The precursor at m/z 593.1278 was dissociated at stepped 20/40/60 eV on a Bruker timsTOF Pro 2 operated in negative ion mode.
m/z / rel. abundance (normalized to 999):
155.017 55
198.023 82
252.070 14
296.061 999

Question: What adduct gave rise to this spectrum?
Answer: [2M-H]-
Question: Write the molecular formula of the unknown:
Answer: C13H15NO5S
Question: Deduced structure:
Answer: CS(=O)(=O)c1ccc(C(=O)NCC2(C(=O)O)CC2)cc1
